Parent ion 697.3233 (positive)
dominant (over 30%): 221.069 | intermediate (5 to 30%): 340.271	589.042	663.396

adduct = [2M+H]+
formula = C20H20N4O2
smiles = N#Cc1ccc(Nc2cccc(C(=O)N3CCC(CC(N)=O)C3)c2)cc1
instrument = Bruker timsTOF Pro 2
collision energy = 40 eV
ccs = 242.2
